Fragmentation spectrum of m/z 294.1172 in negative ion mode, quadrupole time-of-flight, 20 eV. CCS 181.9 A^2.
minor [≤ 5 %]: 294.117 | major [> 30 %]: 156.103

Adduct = [M-H]-
Formula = C15H21NO3S
Smiles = Cc1ccc(CC(=O)N2CCCCC2CCC(=O)O)s1
